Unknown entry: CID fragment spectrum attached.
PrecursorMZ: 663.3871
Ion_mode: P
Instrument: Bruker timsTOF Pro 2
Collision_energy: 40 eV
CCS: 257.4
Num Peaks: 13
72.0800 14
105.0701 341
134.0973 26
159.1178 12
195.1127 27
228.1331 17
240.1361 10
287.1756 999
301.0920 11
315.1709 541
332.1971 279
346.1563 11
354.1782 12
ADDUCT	[2M+H]+
FORMULA	C18H25N3O3
SMILES	Cc1ccc(CN2CC(C(=O)NC(C(N)=O)C(C)C)CC2=O)cc1
NAME	3-methyl-2-({1-[(4-methylphenyl)methyl]-5-oxopyrrolidin-3-yl}formamido)butanamide
